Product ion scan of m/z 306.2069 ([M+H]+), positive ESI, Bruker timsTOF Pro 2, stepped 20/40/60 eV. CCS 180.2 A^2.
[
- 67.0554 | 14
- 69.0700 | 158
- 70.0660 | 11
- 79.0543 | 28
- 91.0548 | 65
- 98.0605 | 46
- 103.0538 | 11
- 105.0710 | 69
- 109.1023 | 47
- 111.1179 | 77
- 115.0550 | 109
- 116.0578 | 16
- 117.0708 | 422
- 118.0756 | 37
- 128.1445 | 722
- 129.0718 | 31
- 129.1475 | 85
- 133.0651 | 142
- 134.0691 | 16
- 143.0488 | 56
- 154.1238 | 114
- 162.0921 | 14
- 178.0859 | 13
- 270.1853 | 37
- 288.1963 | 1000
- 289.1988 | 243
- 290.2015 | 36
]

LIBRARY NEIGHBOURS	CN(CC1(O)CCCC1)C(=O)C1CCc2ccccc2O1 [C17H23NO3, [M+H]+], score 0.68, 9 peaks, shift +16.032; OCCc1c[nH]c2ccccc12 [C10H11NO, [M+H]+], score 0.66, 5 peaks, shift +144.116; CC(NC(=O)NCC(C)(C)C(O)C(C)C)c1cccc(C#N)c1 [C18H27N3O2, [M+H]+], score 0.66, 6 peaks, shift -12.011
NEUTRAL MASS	305.1991
CANDIDATE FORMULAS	C18H27NO3 (+1.7 ppm), C12H28N5O2P (+5.1 ppm), C16H24FN5 (-6.4 ppm); 10 CHNOPSFCl formulas within 10 ppm
FORMULA	C18H27NO3
DIAGNOSTIC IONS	91.0548 = benzyl/tropylium
SMILES	CC(C)CCC(C)(O)CNC(=O)C1(O)Cc2ccccc2C1
